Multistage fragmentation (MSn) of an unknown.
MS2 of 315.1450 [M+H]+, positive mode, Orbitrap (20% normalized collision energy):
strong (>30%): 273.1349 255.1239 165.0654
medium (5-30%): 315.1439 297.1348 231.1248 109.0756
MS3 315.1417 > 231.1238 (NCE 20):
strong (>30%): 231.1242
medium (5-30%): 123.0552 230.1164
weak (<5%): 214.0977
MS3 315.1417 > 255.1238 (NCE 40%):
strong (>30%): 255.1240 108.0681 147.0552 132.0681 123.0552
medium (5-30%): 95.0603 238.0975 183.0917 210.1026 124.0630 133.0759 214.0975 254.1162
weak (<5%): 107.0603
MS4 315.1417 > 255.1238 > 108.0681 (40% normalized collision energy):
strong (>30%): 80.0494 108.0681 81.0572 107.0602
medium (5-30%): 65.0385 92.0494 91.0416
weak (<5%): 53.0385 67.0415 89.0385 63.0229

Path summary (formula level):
C16H19N4O3+ -(C4H4O2)-> C12H15N4O+
C16H19N4O3+ -(C2H4O2)-> C14H15N4O+ -(C8H7N2O)-> C6H8N2+
1. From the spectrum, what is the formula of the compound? C16H18N4O3
2. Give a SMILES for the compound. CC(=O)Nc1ccc(Oc2ccc(NC(C)=O)c(N)c2)cc1N
3. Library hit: N-{4-[4-(acetylamino)-3-aminophenoxy]-2-aminophenyl}acetamide
